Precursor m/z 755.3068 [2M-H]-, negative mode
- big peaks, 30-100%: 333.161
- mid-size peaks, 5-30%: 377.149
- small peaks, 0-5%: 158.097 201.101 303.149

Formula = C22H22N2O4
Precursor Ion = C44H43N4O8-
Fragments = 377.149 C22H21N2O4-, 333.161 C21H21N2O2-
Groups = carboxylic acid, amide, benzene ring, indole
Smiles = CCc1cccc2c(CC(=O)NC(C(=O)O)c3ccc4c(c3)CCO4)c[nH]c12
Instrument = Bruker timsTOF Pro 2
Collision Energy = 40 eV
Ccs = 267.2
